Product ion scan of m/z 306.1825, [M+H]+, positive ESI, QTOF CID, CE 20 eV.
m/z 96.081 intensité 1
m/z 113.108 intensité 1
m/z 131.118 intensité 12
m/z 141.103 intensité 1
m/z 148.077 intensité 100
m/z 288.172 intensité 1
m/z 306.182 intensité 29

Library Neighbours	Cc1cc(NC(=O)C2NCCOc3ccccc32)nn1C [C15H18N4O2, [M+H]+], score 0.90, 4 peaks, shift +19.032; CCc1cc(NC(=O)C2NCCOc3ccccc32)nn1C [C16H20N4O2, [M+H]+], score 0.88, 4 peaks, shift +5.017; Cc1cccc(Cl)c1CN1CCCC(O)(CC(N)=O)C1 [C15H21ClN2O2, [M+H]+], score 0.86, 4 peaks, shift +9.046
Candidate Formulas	C16H23N3O3 (+4.2 ppm), C11H23F4N3O2 (+8.5 ppm), C16H26ClF2N (+10.0 ppm); 18 CHNOPSFCl formulas within 10 ppm
Formula	C16H23N3O3
Smiles	c1cccc2c1OCCNC2C(=O)N1CCC(O)(CN)CC1
